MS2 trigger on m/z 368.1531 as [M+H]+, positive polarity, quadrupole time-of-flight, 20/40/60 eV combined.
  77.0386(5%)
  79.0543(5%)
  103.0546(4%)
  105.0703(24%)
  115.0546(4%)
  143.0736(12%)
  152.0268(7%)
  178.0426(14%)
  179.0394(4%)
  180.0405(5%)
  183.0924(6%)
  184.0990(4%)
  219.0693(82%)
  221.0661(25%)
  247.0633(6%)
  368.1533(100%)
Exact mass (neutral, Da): 367.1451
Suggest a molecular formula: C21H22ClN3O
Which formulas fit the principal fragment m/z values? 219.0693 C12H12ClN2+, 143.0736 C10H9N+, 105.0703 C8H9+
Unsaturation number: 12
Which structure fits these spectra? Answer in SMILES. Cc1nn(-c2ccc(Cl)cc2)c(C)c1CC(=O)NCCc1ccccc1
